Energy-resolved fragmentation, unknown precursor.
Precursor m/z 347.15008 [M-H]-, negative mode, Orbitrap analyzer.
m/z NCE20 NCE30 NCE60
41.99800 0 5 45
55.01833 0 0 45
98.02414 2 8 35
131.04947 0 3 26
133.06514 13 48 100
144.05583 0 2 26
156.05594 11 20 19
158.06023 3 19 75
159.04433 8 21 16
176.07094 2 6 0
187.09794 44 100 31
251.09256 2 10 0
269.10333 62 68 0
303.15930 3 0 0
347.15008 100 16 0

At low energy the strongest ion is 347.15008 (C20H19N4O2-), but at high energy 133.06514 (C9H9O-) outgrows it.
Major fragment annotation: 269.10333 C14H13N4O2-; 187.09794 C10H11N4-; 159.04433 C10H7O2-; 158.06023 C10H8NO-; 156.05594 C9H6N3-; 144.05583 C8H6N3-; 133.06514 C9H9O-; 131.04947 C9H7O-. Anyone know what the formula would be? C20H20N4O2. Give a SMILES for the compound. Cn1cc(-c2ncccc2CNC(=O)CCC(=O)c2ccccc2)cn1.
